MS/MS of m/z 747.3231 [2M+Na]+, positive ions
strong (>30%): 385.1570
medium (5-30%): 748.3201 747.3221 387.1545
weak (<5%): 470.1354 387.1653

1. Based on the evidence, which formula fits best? C19H26N2O3S
2. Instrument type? Bruker timsTOF Pro 2
3. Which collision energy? 20 eV
4. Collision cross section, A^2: 273.2
